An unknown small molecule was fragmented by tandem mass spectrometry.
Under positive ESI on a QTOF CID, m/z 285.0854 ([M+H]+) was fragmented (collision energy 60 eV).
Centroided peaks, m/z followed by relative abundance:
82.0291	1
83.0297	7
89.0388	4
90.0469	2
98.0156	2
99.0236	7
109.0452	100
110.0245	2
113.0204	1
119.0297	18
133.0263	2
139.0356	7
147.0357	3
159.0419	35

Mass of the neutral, [M+H]+ basis: 285.0854 - 1.0073 = 284.0781 Da
formula_candidates=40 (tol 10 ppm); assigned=C13H11F3N2O2; error=+3.0 ppm; rdbe=8
Candidate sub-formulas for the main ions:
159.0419 C8H6F3+, loss of C5H6N2O2
139.0356 C8H5F2+, loss of C5H7FN2O2
119.0297 C8H4F+, loss of C5H8F2N2O2
109.0452 C7H6F+, loss of C6H6F2N2O2
89.0388 C7H5+, loss of C6H7F3N2O2
Fragments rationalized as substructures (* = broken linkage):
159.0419 *Cc1ccc(C(F)(F)F)cc1
89.0388 *Cc1ccc(*)cc1
Everything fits Cc1nc(C(=O)NCc2ccc(C(F)(F)F)cc2)co1, a C13H11F3N2O2 molecule.
